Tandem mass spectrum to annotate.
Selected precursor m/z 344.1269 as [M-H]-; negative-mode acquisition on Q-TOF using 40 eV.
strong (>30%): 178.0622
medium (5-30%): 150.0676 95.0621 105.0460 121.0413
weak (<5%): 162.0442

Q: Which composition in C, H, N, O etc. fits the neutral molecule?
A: C17H19N3O5
Q: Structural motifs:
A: ester; amide; phenol; methoxy; benzene ring
Q: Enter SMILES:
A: COC(=O)c1[nH]c(C)cc1NC(=O)CNC(=O)Cc1ccc(O)cc1
Q: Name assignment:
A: methyl 3-{2-[2-(4-hydroxyphenyl)acetamido]acetamido}-5-methyl-1H-pyrrole-2-carboxylate
